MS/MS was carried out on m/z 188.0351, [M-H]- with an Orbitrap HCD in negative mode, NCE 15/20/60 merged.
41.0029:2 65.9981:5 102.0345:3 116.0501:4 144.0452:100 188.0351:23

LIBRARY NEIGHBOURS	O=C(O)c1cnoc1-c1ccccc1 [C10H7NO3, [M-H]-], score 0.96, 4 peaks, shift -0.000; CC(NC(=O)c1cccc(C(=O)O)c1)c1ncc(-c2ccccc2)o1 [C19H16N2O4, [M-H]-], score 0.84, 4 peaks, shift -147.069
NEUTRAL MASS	189.0426
FORMULA	C10H7NO3
PRECURSOR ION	C10H6NO3-
NEUTRAL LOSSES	CO2 (carbon dioxide) to 144.0452
CLASS	Organoheterocyclic compounds > Quinolines and derivatives > Quinoline carboxylic acids
NP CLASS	Alkaloids / Anthranilic acid alkaloids / Acridone alkaloids
SMILES	c1cccc2[nH]c(C(=O)O)cc(=O)c12
NAME	kynurenic acid
MAIN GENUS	Homo
